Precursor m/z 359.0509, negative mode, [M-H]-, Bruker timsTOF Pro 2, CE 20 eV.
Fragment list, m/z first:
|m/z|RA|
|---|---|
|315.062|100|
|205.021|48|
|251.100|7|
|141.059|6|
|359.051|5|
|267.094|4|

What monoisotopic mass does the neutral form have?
360.0580
Ion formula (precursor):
C17H12FN2O4S-
Assigned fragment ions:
315.062 C16H12FN2O2S-
Which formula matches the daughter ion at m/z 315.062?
C16H12FN2O2S-
What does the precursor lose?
CO2 (carbon dioxide) to 315.062
Chemical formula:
C17H13FN2O4S
Double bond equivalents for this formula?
12
Which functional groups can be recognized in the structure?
carboxylic acid; aniline nitrogen; sulfonamide; benzene ring; pyridine; aryl fluoride
SMILES:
Cc1cnc2c(S(=O)(=O)Nc3ccc(F)c(C(=O)O)c3)cccc2c1
Which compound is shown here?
2-fluoro-5-(3-methylquinoline-8-sulfonamido)benzoic acid
